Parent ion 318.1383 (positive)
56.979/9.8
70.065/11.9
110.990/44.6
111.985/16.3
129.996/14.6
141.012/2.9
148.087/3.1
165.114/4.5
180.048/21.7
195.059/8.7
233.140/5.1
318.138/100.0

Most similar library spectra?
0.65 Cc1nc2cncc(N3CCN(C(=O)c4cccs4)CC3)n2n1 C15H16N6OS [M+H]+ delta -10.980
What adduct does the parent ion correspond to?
[M+H]+
Provide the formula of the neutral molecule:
C15H19N5OS
Peak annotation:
195.059 C9H11N2OS+; 180.048 C9H10NOS+; 165.114 C8H13N4+; 148.087 C8H10N3+; 110.990 C5H3OS+; 70.065 C4H8N+
2D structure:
CN(C)c1cc(N2CCN(C(=O)c3cccs3)CC2)cnn1
Which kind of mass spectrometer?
Orbitrap ID-X, MSn scans merged into one pseudo-MS2
Which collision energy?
NCE 15/20/40/45/60 merged
